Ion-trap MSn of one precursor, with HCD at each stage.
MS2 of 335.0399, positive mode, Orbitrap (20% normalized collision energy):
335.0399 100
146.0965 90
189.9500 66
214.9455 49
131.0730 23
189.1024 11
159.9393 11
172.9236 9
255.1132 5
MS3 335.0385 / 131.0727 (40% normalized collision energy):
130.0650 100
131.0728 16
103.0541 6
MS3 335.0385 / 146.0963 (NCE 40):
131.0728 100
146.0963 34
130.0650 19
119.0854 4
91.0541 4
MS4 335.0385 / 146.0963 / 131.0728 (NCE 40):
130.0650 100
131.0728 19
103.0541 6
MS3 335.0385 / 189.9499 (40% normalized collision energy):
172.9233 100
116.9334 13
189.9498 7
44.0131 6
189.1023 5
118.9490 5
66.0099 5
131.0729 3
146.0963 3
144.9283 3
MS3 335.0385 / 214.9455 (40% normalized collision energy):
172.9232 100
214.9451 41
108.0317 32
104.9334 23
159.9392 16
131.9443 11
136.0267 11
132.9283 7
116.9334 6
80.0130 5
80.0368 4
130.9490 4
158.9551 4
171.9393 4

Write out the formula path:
C15H16BrN2O2+, minus C6H7BrNO2 gives C9H9N+
C15H16BrN2O2+, minus C5H4BrNO2 gives C10H12N+, minus CH3 gives C9H9N+
C15H16BrN2O2+, minus C10H11N gives C5H5BrNO2+
C15H16BrN2O2+, minus C9H12 gives C6H4BrN2O2+
Adduct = [M+H]+
Formula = C15H15BrN2O2
Smiles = Cc1cc(C)c(C=NNC(=O)c2ccc(Br)o2)c(C)c1
